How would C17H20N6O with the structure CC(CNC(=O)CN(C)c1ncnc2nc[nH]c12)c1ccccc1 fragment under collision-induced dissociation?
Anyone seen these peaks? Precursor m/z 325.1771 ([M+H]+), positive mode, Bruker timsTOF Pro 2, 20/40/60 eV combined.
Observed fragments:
minor, 0-5% at m/z 119.0360 [C5H3N4+]	134.0597	108.0565	120.0433.
intermediate, 5-30% at m/z 135.0672	150.0772 [C6H8N5+]	121.0519 [C5H5N4+]	94.0407.
dominant, 30-100% at m/z 325.1775 [C17H21N6O+]	162.0783 [C7H8N5+]	190.0730 [C8H8N5O+]	148.0625 [C6H6N5+].
